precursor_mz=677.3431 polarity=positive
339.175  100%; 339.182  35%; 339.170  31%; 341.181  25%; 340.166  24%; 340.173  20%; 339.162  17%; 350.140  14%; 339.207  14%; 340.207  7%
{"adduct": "[2M+H]+", "formula": "C17H26N2O3S", "instrument": "Bruker timsTOF Pro 2", "collision_energy": "40 eV"}
